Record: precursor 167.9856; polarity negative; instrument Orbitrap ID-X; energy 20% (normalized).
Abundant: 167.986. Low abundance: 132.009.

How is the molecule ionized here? [M-H]-. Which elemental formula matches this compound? C7H4ClNO2. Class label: Benzoxazolones. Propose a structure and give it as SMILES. O=c1[nH]c2cc(Cl)ccc2o1. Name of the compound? chlorzoxazone.
